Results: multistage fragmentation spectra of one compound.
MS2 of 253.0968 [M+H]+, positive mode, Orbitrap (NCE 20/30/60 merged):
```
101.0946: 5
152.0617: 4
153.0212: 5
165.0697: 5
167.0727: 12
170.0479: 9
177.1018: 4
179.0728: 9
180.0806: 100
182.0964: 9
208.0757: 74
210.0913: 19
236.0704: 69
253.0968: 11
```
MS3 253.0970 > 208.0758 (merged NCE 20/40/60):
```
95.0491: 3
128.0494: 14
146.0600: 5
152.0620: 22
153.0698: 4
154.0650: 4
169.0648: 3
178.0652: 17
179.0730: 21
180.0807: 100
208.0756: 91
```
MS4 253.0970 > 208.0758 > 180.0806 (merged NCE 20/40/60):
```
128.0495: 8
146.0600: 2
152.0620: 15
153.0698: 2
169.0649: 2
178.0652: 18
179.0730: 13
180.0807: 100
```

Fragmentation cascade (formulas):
C15H13N2O2+ -(CH3NO)-> C14H10NO+ -(CO)-> C13H10N+
1. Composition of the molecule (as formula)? C15H12N2O2
2. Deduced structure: C1C(=O)c2ccccc2N(C(N)=O)c2ccccc21
3. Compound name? Oxcarbazepine
